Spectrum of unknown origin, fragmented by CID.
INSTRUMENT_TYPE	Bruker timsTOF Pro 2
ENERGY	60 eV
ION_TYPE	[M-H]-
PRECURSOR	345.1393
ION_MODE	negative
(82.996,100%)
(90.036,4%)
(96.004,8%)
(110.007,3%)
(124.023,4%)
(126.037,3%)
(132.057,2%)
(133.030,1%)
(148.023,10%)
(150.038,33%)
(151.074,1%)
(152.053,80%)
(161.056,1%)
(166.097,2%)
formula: C17H22N4O2S
smiles: Cn1nc(C2CCCO2)cc1NC(=O)N1CCCC1c1cccs1
